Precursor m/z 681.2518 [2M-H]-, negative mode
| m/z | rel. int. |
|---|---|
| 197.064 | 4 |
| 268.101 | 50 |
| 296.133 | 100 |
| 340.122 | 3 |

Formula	C16H23NO5S
Smiles	Cc1cc(C)c(S(=O)(=O)N2CCC(O)C2C)c(C)c1CC(=O)O
Instrument	Bruker timsTOF Pro 2
Collision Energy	40 eV
Ccs	244.8
